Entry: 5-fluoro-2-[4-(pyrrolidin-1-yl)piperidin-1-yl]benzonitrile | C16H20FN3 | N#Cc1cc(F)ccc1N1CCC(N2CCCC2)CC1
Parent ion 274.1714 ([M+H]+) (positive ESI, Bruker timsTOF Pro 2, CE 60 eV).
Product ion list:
S, above 30% of base peak: 120.0248 [C7H3FN+]	122.0404 [C7H5FN+]	135.0481 [C8H6FN+]	147.0355 [C8H4FN2+]	148.0329	149.0518 [C8H6FN2+]	185.0642 [C12H8FN+]	186.0695	187.0679 [C11H8FN2+]. M, 5-30%: 95.0294 [C6H4F+]	100.0182 [C7H2N+]	107.0295 [C7H4F+]	133.0449 [C9H6F+]	134.0407 [C8H5FN+]	148.0556 [C9H7FN+]	175.0667 [C10H8FN2+]	184.0570 [C12H7FN+].
